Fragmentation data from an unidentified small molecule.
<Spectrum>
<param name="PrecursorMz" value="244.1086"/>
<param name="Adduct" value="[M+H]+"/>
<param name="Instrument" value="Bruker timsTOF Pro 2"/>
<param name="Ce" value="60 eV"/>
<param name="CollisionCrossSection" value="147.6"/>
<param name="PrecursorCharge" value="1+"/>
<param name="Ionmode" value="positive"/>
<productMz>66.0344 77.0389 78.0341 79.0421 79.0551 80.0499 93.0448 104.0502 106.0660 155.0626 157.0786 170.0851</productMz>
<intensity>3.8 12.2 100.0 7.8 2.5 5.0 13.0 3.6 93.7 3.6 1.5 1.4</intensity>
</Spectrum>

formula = C13H13N3O2
smiles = CC(Nc1cccc(C(=O)O)n1)c1ccccn1
